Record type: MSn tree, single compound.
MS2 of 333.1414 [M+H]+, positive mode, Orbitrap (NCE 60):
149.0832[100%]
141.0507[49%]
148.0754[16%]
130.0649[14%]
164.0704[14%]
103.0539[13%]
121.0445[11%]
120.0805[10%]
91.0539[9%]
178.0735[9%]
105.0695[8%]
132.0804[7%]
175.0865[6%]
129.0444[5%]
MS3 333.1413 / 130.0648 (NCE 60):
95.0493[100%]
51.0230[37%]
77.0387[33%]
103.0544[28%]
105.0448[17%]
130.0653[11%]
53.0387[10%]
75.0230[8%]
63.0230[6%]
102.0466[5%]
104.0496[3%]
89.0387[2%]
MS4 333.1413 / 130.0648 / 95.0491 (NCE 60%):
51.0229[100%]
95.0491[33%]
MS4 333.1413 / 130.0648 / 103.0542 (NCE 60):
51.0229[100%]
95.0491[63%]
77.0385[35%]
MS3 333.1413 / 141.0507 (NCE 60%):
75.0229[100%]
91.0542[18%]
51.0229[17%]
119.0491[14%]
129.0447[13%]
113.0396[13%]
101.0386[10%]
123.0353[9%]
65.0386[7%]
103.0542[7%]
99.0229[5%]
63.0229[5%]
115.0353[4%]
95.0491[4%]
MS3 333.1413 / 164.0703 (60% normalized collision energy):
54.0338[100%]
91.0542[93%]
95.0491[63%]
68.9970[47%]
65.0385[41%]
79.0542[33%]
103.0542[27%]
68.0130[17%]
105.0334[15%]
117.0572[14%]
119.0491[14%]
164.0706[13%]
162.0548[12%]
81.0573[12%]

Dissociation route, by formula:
C18H19F2N2O2+, minus C9H11F2NO2 gives C9H8N+, minus CHN gives C8H7+
C18H19F2N2O2+, minus C10H12N2O2 gives C8H7F2+
C18H19F2N2O2+, minus C9H9F2N gives C9H10NO2+
Anyone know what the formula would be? C18H18F2N2O2
Structural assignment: O=C(NCCc1cccc(F)c1F)c1cc(=O)[nH]c2c1CCCC2
